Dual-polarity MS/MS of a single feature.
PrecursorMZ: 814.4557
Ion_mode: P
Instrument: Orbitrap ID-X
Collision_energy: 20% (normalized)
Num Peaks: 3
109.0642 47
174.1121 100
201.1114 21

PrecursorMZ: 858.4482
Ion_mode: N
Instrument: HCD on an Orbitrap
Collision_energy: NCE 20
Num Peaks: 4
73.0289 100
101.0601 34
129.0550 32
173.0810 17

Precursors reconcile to 813.4484 from 814.4557 as [M+H]+; 813.4500 from 858.4482 as [M+HCOO]-.
Formula: C41H67NO15
Fragments: from the [M+HCOO]- precursor, 173.0810 C8H13O4-; 129.0550 C6H9O3-; 101.0601 C5H9O2-; 73.0289 C3H5O2-
Np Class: Polyketides > Macrolides > Erythromycins
Name: Midecamycin
Smiles: CCC(=O)OC1CC(=O)OC(C)CC=CC=CC(O)C(C)CC(CC=O)C(OC2OC(C)C(OC3CC(C)(O)C(OC(=O)CC)C(C)O3)C(N(C)C)C2O)C1OC
